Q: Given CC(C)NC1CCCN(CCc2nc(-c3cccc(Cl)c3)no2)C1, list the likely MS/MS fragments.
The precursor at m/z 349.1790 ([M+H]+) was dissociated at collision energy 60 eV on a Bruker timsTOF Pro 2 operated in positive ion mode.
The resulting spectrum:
(70.066, 2) [C4H8N+], (74.015, 2) [C6H2+], (75.023, 4) [C6H3+], (79.054, 3) [C6H7+], (80.050, 6) [C5H6N+], (81.057, 7) [C5H7N+], (82.066, 3) [C5H8N+], (84.081, 18) [C5H10N+], (94.065, 8) [C6H8N+], (96.082, 100) [C6H10N+], (98.097, 20) [C6H12N+], (111.000, 98) [C6H4Cl+], (138.012, 5), (139.007, 5), (151.007, 10) [C7H4ClN2+], (165.022, 63) [C8H6ClN2+], (179.002, 61) [C8H4ClN2O+], (179.038, 3) [C9H8ClN2+]
CCS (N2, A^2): 179.3
